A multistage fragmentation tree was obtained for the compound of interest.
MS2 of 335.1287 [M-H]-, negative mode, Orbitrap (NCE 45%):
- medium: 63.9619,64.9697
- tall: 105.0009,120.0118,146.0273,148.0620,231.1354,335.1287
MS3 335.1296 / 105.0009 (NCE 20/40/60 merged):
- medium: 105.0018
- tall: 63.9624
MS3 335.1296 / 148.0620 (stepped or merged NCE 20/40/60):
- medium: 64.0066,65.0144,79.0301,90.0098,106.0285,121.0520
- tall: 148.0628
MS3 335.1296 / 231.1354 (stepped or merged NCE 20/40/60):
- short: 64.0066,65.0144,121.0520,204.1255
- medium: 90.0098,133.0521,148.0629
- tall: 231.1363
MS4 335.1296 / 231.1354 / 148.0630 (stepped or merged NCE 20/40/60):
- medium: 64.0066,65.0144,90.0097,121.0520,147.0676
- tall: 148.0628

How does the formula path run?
C14H19N6O2S-, minus C11H14N6 gives C3H5O2S-
C14H19N6O2S-, minus C8H13NO2S gives C6H6N5-
C14H19N6O2S-, minus C3H4O2S gives C11H15N6-, minus C5H9N gives C6H6N5-
Molecular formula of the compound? C14H20N6O2S
What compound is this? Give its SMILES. Cn1ncc2c(N3CCC(NS(=O)(=O)C4CC4)CC3)ncnc21
State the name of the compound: N-(1-{1-methyl-1H-pyrazolo[3,4-d]pyrimidin-4-yl}piperidin-4-yl)cyclopropanesulfonamide
